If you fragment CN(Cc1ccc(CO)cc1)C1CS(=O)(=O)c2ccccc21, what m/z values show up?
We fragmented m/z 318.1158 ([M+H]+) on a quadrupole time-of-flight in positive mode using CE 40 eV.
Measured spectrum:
intense (above 30% of base peak): [77.038, 91.054, 93.070, 121.065]
moderate (5-30%): [79.055, 103.054, 133.089]
